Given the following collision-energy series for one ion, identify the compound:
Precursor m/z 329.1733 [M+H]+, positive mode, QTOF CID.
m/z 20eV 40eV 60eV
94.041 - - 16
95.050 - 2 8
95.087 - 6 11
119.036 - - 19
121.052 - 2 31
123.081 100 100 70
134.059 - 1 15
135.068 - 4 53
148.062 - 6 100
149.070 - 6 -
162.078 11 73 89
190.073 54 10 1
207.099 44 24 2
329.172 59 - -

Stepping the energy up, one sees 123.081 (C8H11O+) lose its lead to 148.062 (C6H6N5+).
{"fragments": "207.099 C8H11N6O+; 190.073 C8H8N5O+; 162.078 C7H8N5+; 148.062 C6H6N5+; 134.059 C8H8NO+; 123.081 C8H11O+; 121.052 C5H5N4+; 119.036 C5H3N4+", "formula": "C16H20N6O2", "name": "N-[1-(2,5-dimethylfuran-3-yl)ethyl]-2-[methyl(7H-purin-6-yl)amino]acetamide", "smiles": "Cc1cc(C(C)NC(=O)CN(C)c2ncnc3nc[nH]c23)c(C)o1"}
